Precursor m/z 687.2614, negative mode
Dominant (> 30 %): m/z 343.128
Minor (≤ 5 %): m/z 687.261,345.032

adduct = [2M-H]-
formula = C16H19F3N2O3
fragments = 343.128 C16H18F3N2O3-
instrument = Bruker timsTOF Pro 2
collision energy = 20 eV
ccs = 246.4
